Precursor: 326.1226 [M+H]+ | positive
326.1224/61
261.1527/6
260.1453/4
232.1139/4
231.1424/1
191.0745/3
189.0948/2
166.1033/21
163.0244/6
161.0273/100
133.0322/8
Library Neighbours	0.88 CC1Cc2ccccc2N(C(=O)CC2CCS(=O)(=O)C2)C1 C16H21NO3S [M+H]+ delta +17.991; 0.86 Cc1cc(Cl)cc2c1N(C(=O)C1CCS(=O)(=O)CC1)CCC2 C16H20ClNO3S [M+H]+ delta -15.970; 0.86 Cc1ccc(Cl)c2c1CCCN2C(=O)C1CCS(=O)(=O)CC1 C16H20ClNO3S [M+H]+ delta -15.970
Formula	C16H20FNO3S
Fragments	166.1033 C10H13FN+; 161.0273 C6H9O3S+; 133.0322 C5H9O2S+
Smiles	Cc1ccc(F)c2c1N(C(=O)CC1CCS(=O)(=O)C1)CCC2
Instrument	Bruker timsTOF Pro 2
Collision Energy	20 eV
Ccs	170.8
